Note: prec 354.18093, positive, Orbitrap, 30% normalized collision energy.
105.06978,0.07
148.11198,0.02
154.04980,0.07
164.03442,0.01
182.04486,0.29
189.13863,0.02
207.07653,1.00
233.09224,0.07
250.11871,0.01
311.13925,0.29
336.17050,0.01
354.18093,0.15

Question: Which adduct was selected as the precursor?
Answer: [M+H]+
Question: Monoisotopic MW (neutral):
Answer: 353.1739
Question: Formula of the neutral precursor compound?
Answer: C20H23N3O3
Question: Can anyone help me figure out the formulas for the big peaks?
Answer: 311.13925 C18H19N2O3+, 233.09224 C12H13N2O3+, 207.07653 C10H11N2O3+, 105.06978 C8H9+
Question: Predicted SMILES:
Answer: C1COc2ccc(C(=O)N3CCN(CCc4ccccc4)CC3)nc2O1
